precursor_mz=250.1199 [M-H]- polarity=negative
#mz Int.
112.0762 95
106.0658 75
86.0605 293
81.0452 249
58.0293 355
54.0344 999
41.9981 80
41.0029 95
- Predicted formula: C12H17N3O3
- What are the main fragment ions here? 86.0605 C4H8NO-; 58.0293 C2H4NO-; 54.0344 C3H4N-
- Which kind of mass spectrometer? Orbitrap ID-X
- CE: 60% (normalized)
